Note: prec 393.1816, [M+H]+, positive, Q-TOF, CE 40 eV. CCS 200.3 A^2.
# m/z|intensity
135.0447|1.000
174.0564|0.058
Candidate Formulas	C23H24N2O4 (+1.8 ppm), C16H32F3O3PS (-4.8 ppm), C13H26Cl2N10 (+6.2 ppm), C19H34ClO2PS (+9.6 ppm); 110 CHNOPSFCl formulas within 10 ppm
Formula	C23H24N2O4
Rdbe	13
Groups	amide; lactam; benzene ring
Smiles	O=C1CCc2cc(C(=O)N(Cc3ccc4c(c3)OCO4)C3CCCC3)ccc2N1
